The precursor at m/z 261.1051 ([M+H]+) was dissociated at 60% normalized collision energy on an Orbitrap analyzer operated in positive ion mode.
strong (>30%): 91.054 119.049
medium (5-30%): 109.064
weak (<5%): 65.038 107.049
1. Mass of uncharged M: 260.0983
2. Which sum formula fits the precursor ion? C14H17N2OS+
3. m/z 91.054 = C7H7+
4. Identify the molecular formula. C14H16N2OS
5. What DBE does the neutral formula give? 8
6. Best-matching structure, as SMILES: Cc1ccccc1C(=O)Nc1ncc(C(C)C)s1
